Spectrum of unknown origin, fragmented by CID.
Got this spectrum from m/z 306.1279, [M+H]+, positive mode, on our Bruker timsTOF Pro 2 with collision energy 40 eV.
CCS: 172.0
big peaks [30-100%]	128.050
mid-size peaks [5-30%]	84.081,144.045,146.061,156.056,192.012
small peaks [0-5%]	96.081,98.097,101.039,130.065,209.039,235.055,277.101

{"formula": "C15H19N3O2S", "smiles": "NCC1CCCCN1S(=O)(=O)c1cccc2cnccc12"}
